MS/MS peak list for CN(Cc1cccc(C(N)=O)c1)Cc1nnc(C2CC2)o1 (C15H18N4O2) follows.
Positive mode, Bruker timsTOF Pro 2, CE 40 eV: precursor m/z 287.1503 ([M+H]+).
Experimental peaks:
- >30%: 134.0607
- 5-30%: 106.0655 177.1026
CCS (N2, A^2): 164.8
